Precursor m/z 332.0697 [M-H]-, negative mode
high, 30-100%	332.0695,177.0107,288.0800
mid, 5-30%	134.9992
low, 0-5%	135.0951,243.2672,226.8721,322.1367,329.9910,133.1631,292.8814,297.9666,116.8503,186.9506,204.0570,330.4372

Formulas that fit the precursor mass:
C17H16ClNO4 (+0.6 ppm), C11H19F3NO3PS (-1.7 ppm), C12H16ClF4NO3 (+4.5 ppm), C18H17ClFNS (+4.7 ppm), C16H11N7S (-8.1 ppm); 80 CHNOPSFCl formulas within 10 ppm
Provide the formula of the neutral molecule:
C17H16ClNO4
Major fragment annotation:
288.0800 C16H15ClNO2-; 177.0107 C10H6ClO-
Give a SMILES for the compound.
C1CCC(C(=O)O)CN1C(=O)c1ccc(-c2ccccc2Cl)o1
Instrument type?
Bruker timsTOF Pro 2
Which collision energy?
stepped 20/40/60 eV
Collision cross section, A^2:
188.1
